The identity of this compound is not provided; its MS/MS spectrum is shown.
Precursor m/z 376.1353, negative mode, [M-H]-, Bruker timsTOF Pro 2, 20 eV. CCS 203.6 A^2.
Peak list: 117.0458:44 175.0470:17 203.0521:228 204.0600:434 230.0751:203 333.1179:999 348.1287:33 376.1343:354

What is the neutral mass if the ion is [M-H]-? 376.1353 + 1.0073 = 377.1426 Da.
Accurate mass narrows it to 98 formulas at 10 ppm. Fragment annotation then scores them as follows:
C13H18F3N7O3 +0.7 ppm, 99%
C14H22F2N5O3P -0.7 ppm, 99%
C19H19N7S +0.8 ppm, 99%
C15H22ClF2N5O2 -1.1 ppm, 99%
C11H23N9O2S2 +2.6 ppm, 99%
Coverage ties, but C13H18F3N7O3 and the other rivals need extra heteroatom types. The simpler C19H19N7S is right (+0.8 ppm; RDBE 14).
MS2 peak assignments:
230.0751 C12H12N3S-, loss of C7H6N4
204.0600 C10H10N3S-, loss of C9H8N4
203.0521 C10H9N3S-, loss of C9H9N4
Our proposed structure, CCc1ccc(-c2nnc(SC(C)c3nnnn3-c3ccccc3)[nH]2)cc1, matches the formula C19H19N7S.
Stereochemistry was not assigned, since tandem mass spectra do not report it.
